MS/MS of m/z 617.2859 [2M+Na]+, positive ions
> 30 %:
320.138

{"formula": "C17H19N3O2", "fragments": "320.138 C17H19N3NaO2+", "instrument": "Bruker timsTOF Pro 2", "collision_energy": "20 eV", "ccs": "243.5"}
